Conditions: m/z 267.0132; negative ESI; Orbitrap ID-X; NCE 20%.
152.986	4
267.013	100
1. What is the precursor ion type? [M-H]-
2. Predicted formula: C12H7ClF2N2O
3. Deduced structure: O=C(Nc1ccc(Cl)nc1)c1ccc(F)c(F)c1
